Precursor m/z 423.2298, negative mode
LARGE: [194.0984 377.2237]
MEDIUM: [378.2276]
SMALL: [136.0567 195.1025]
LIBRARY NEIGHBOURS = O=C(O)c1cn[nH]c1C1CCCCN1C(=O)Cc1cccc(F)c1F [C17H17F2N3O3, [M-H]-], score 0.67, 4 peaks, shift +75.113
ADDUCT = [M+HCOO]-
NEUTRAL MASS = 378.2319
FORMULA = C21H31FN2O3
FRAGMENTS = 377.2237 C21H30FN2O3-, 194.0984 C11H13FNO-, 136.0567 C8H7FN-
SMILES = CC(C)CC1CC(NC(=O)C(c2cccc(F)c2)N2CCOCC2)CCO1
INSTRUMENT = Bruker timsTOF Pro 2
COLLISION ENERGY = 20 eV
CCS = 204.0
